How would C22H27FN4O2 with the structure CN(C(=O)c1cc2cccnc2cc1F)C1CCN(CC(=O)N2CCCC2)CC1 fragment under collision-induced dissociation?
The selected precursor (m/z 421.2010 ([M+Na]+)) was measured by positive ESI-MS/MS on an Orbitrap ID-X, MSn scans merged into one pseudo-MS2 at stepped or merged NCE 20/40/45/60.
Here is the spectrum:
56.0494 8
70.0650 6
84.0806 36
132.0556 6
188.0818 5
201.0770 10
216.1007 55
245.1397 100
